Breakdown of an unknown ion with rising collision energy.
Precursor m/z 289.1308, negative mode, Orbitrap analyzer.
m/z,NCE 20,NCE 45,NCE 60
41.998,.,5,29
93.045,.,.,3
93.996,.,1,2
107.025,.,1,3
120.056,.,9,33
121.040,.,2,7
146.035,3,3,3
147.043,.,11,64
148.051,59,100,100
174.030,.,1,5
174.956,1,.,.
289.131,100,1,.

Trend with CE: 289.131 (C14H17N4O3-) dominant early, 148.051 (C7H6N3O-) dominant late.
- Adduct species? [M-H]-
- Give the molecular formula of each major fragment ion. 148.051 C7H6N3O-; 147.043 C7H5N3O-; 120.056 C6H6N3-; 41.998 CNO-
- Assigned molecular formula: C14H18N4O3
- Known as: 2-[(2R)-2-(hydroxymethyl)pyrrolidin-1-yl]-N-(2-oxo-2,3-dihydro-1H-1,3-benzodiazol-5-yl)acetamide
- Connectivity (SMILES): c1cc2[nH]c(=O)[nH]c2cc1NC(=O)CN1CCCC1CO
